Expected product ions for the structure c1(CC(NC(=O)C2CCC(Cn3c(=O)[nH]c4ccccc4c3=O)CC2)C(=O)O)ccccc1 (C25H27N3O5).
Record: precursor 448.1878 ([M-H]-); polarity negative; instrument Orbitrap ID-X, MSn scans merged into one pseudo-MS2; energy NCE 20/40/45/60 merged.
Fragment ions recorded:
strong (>30%): 41.9982 [CNO-] 161.0348 [C8H5N2O2-] 300.1337 [C16H18N3O3-] 312.1336 [C17H18N3O3-] 448.1857 [C25H26N3O5-]
medium (5-30%): 91.0545 [C7H7-] 118.0291 147.0443 [C9H7O2-] 164.0706 [C9H10NO2-] 255.1120 [C15H15N2O2-] 283.1067 [C16H15N2O3-] 404.1956 [C24H26N3O3-]
